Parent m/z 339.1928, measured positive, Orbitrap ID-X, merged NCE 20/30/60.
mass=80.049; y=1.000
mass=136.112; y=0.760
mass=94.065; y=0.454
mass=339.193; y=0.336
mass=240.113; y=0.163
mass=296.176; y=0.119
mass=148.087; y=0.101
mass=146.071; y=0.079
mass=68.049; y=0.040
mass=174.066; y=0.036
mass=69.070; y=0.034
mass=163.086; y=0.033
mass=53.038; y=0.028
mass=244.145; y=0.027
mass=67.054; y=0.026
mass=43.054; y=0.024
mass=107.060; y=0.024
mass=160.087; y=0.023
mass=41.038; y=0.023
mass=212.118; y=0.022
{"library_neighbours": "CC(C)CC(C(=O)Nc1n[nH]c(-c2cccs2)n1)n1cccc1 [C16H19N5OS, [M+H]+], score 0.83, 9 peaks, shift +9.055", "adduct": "[M+H]+", "neutral_mass": "338.1855", "formula": "C18H22N6O", "smiles": "Cc1nnnn1-c1cccc(NC(=O)C(CC(C)C)n2cccc2)c1"}
